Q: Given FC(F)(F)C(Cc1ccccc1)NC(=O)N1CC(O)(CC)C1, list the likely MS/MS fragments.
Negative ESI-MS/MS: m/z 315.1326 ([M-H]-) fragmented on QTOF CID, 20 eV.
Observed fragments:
strong (>30%): 100.077 125.072 156.082 176.088 231.130 295.127 315.132
medium (5-30%): 199.089 203.063 212.108 251.138 275.120
Ion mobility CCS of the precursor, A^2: 167.0
